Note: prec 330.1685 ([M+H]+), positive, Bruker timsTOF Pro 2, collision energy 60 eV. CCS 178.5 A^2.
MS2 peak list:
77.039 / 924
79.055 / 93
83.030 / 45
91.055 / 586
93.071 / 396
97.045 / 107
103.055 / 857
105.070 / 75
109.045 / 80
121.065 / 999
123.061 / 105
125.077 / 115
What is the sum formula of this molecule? C17H22F3NO2. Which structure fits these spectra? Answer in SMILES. CC(C(=O)NCC1CCCC(C(F)(F)F)C1)c1cccc(O)c1. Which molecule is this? 2-(3-hydroxyphenyl)-N-{[3-(trifluoromethyl)cyclohexyl]methyl}propanamide.
